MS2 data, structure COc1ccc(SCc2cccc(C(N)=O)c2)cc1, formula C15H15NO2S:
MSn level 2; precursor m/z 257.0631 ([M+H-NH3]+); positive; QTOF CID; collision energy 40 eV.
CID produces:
89.0409:15 90.0462:100 118.0422:34 171.0274:20 195.0822:11 213.0389:16
